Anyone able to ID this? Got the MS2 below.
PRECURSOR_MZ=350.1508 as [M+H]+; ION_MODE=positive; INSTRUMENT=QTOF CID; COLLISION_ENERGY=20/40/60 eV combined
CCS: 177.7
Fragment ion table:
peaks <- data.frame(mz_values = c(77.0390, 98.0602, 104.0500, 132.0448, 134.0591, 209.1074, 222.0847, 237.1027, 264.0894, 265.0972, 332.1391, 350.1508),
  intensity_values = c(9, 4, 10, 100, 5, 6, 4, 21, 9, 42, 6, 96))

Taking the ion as [M+H]+, the neutral mass is 350.1508 - 1.0073 = 349.1435 Da.
Q: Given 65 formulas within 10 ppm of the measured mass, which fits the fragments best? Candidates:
C13H19N9OS +0.6 ppm, 100%
C20H19N3O3 +2.5 ppm, 98%
C16H23F3NO2P +4.8 ppm, 100%
C14H20N7O2P +5.5 ppm, 100%
Equal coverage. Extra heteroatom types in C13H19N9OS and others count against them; C20H19N3O3 stands (+2.5 ppm, RDBE 13).
Subformula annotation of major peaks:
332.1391 C20H18N3O2+, loss of water (H2O)
265.0972 C16H13N2O2+, loss of C4H7NO
264.0894 C16H12N2O2+, loss of C4H8NO
237.1027 C15H13N2O+, loss of C5H7NO2
209.1074 C14H13N2+, loss of C6H7NO3
134.0591 C8H8NO+, loss of C12H12N2O2
132.0448 C8H6NO+, loss of C12H14N2O2
104.0500 C7H6N+, loss of C13H14N2O3
77.0390 C6H5+, loss of C14H15N3O3; phenyl
The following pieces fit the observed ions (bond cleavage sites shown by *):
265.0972 *Cc1cccc(NC(=O)c2cc3nc(C)ccc3o2)c1
264.0894 *Cc1cccc(NC(=O)c2cc3nc(C)ccc3o2)c1
134.0591 *c1cc2nc(C)ccc2o1
132.0448 *c1cc2nc(C)ccc2o1
Taken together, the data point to Cc1ccc2oc(C(=O)Nc3cccc(CN4CCCC4=O)c3)cc2n1 (C20H19N3O3).
